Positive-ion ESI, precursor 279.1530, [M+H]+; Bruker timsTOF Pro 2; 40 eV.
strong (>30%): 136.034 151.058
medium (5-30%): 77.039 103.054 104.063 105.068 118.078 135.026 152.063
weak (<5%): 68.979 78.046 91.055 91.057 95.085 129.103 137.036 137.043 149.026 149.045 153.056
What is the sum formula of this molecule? C15H22N2OS
Name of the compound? 3-cyclopentyl-1-{1-[4-(methylsulfanyl)phenyl]ethyl}urea
Structure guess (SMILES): CSc1ccc(C(C)NC(=O)NC2CCCC2)cc1
